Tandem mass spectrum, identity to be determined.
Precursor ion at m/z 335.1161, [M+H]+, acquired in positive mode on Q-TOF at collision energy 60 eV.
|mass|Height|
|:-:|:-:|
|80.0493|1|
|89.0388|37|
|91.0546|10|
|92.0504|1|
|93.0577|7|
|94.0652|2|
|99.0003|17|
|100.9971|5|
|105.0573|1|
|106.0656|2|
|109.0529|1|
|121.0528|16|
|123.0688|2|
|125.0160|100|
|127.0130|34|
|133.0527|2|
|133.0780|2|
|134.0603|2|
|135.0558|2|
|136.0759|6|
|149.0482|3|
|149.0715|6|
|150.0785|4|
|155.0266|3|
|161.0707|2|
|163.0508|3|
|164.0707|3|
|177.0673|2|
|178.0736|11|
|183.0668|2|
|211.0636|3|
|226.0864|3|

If [M+H]+ is correct, the neutral compound is 335.1161 - 1.0073 = 334.1088 Da.
Formula: C17H19ClN2O3, +1.2 ppm, RDBE 9 (one of 80 candidates at 10 ppm).
Sub-formulas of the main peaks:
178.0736 C9H10N2O2+, loss of C8H10ClO
150.0785 C8H10N2O+, loss of C9H10ClO2
149.0715 C8H9N2O+, loss of C9H11ClO2
136.0759 C8H10NO+, loss of C9H10ClNO2
125.0160 C7H6Cl+, loss of C10H14N2O3; chlorobenzyl
99.0003 C5H4Cl+, loss of C12H16N2O3
93.0577 C6H7N+, loss of C11H13ClNO3
91.0546 C7H7+, loss of C10H13ClN2O3; benzyl/tropylium
89.0388 C7H5+, loss of C10H15ClN2O3
Fragments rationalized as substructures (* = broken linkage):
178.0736 *Nc1cc(C(=O)NC)ccc1OC
150.0785 *Nc1cc(C(=O)NC)ccc1*
149.0715 *Nc1cc(C(=O)NC)ccc1*
125.0160 *Cc1cc(Cl)ccc1*
Conclusion: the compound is CNC(=O)c1ccc(OC)c(NCc2cc(Cl)ccc2OC)c1, formula C17H19ClN2O3.
